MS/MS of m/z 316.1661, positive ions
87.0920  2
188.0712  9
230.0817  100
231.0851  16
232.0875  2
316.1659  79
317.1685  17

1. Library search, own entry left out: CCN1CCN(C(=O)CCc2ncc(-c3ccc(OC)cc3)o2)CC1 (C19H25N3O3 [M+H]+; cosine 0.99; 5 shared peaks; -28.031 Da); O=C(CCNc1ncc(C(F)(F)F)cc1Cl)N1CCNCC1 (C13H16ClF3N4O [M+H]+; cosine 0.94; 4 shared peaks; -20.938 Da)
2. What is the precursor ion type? [M+H]+
3. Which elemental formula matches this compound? C17H21N3O3
4. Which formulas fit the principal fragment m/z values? 230.0817 C13H12NO3+, 188.0712 C11H10NO2+
5. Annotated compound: 1-[(3R)-3-aminopyrrolidin-1-yl]-3-[5-(4-methoxyphenyl)-1,3-oxazol-2-yl]propan-1-one
6. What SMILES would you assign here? COc1ccc(-c2cnc(CCC(=O)N3CCC(N)C3)o2)cc1
7. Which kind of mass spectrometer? Bruker timsTOF Pro 2
8. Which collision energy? 20 eV
9. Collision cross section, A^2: 180.8
